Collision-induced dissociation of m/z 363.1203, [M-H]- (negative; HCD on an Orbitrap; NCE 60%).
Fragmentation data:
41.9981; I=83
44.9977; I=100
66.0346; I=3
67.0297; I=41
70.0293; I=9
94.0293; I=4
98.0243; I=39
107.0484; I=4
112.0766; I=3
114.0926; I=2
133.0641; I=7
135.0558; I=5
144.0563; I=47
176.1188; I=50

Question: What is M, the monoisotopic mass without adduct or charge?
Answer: 364.1284
Question: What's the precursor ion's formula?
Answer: C18H15N6O3-
Question: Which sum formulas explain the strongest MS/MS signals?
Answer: 144.0563 C8H6N3-, 67.0297 C3H3N2-, 41.9981 CNO-
Question: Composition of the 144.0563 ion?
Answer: C8H6N3-
Question: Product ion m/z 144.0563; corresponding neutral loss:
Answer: C10H9N3O3
Question: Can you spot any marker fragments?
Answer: 41.9981 = cyanate
Question: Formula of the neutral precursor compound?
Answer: C18H16N6O3
Question: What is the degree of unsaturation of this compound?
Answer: 14
Question: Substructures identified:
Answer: amide; pyridine; furan; imidazole
Question: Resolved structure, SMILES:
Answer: O=C(CCc1nc(-c2ccco2)no1)NCc1ccnc(-n2ccnc2)c1
